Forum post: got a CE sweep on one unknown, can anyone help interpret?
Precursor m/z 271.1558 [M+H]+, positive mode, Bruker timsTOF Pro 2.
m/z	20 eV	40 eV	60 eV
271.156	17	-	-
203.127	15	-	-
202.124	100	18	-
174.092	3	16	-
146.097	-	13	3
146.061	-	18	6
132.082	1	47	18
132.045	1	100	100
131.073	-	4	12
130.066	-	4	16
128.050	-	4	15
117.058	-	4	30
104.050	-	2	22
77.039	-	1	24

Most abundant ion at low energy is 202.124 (C13H16NO+); at high energy it is 132.045 (C8H6NO+).
1. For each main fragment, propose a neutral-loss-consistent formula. 202.124 C13H16NO+, 174.092 C11H12NO+, 146.097 C10H12N+, 146.061 C9H8NO+, 132.082 C9H10N+, 132.045 C8H6NO+, 131.073 C9H9N+, 130.066 C9H8N+
2. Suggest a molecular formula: C15H18N4O
3. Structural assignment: CC1Cc2ccccc2N(C(=O)CCn2cncn2)C1
